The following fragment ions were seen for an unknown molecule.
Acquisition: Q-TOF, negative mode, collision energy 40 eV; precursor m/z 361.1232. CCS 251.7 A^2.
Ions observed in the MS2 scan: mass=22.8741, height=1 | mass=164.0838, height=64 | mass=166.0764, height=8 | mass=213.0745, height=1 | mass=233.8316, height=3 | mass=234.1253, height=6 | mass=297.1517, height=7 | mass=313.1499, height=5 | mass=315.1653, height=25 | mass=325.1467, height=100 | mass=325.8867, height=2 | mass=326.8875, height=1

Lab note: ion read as [M+Cl]-, so M = 361.1232 - 34.9694 = 326.1538 Da.
Elemental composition C18H19FN4O (-1.5 ppm, RDBE 11), picked from 39 formulas within 10 ppm.
Working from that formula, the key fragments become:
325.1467 C18H18FN4O-, loss of hydrogen chloride (ClH)
297.1517 C17H18FN4-, loss of CHClO
164.0838 C8H10N3O-, loss of C10H9ClFN
Fragment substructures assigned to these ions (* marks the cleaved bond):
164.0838 *NC(=O)C1CCc2cn[nH]c2C1
Identified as c1(F)ccc2[nH]cc(CCNC(=O)C3CCc4cn[nH]c4C3)c2c1 (molecular formula C18H19FN4O).
